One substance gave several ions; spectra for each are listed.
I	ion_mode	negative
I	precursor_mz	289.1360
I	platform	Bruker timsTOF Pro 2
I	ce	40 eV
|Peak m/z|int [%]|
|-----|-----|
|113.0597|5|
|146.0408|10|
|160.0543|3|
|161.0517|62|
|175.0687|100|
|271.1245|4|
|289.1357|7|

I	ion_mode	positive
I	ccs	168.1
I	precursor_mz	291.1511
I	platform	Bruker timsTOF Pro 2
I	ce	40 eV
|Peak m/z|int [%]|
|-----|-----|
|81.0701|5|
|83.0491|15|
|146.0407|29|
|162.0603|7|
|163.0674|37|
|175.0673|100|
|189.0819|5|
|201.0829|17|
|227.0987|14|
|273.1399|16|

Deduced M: 290.1433 from 289.1360 as [M-H]-, 290.1438 from 291.1511 as [M+H]+.
Q: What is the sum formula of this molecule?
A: C16H19FN2O2
Q: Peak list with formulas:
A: from the [M+H]+ precursor, 273.1399 C16H18FN2O+, 201.0829 C12H10FN2+, 175.0673 C10H8FN2+, 163.0674 C9H8FN2+, 146.0407 C9H5FN+
Q: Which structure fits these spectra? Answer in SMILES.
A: OC(CNc1ccc2ccc(F)cc2n1)C1CCOCC1
